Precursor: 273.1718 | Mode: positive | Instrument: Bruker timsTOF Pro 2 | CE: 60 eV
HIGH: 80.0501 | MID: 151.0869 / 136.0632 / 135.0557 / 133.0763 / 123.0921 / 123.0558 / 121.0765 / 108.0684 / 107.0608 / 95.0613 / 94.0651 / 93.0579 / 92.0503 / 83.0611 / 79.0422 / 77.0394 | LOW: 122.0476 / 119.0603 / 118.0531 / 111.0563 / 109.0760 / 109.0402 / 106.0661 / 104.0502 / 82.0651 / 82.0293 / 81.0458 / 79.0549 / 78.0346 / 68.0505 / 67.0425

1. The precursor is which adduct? [M+H]+
2. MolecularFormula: C15H20N4O
3. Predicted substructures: amide; pyridine; pyrazole
4. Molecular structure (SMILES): Cc1n[nH]c(C(C)C)c1C(=O)N(C)Cc1ccncc1
